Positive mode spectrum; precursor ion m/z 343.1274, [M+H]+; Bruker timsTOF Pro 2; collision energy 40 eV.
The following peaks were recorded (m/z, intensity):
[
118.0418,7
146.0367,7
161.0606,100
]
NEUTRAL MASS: 342.1191
FORMULA: C16H17F3N2O3
RDBE: 8
SMILES: FC(F)(F)C1CN(Cc2cc3cc(OC)ccc3o2)CC1C(N)=O
NAME: (3S,4S)-1-[(5-methoxy-1-benzofuran-2-yl)methyl]-4-(trifluoromethyl)pyrrolidine-3-carboxamide
